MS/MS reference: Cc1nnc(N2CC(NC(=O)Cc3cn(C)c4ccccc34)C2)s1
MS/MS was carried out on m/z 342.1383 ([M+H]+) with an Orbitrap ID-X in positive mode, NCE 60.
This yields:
69.0445 3.9 = C3H5N2+; 86.0057 5.4; 113.0167 4.4 = C4H5N2S+; 128.0275 6.0 = C4H6N3S+; 144.0806 100.0 = C10H10N+; 154.0432 13.7 = C6H8N3S+; 171.0699 5.3 = C6H11N4S+; 197.0490 16.0 = C7H9N4OS+
